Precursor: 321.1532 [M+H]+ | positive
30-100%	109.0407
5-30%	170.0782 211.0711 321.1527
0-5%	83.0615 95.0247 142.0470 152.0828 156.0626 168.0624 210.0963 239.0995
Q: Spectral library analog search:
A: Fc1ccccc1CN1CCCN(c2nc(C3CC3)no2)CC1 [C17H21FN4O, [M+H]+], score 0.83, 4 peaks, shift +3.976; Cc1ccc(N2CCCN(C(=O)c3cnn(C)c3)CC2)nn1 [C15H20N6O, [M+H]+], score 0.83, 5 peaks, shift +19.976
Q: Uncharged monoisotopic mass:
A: 320.1449
Q: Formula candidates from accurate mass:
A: C14H23F2N2O2P (-1.9 ppm), C16H18F2N4O (+3.3 ppm), C10H20N6O6 (+4.7 ppm), C8H22F2N6O3S (+5.3 ppm), C12H25N4O2PS (+7.3 ppm); 34 CHNOPSFCl formulas within 10 ppm
Q: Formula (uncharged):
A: C16H18F2N4O
Q: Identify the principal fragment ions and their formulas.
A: 170.0782 C9H10F2N+, 156.0626 C8H8F2N+, 152.0828 C7H10N3O+, 142.0470 C7H6F2N+, 109.0407 C5H5N2O+
Q: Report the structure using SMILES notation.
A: c1c(N2CCCN(C(=O)c3ccnn3C)CC2)ccc(F)c1F
Q: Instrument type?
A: Bruker timsTOF Pro 2
Q: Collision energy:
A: 40 eV
Q: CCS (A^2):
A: 164.9
